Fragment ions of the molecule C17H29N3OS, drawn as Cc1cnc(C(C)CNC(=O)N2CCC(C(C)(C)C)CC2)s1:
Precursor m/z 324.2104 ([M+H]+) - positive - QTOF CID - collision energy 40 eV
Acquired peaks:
183.059;100 (C8H11N2OS+), 168.139;3 (C10H18NO+), 142.160;35 (C9H20N+), 140.054;78 (C7H10NS+)
127.046;9 (C6H9NS+), 126.038;2 (C6H8NS+), 112.023;4 (C5H6NS+)
Ion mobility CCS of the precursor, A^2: 185.5
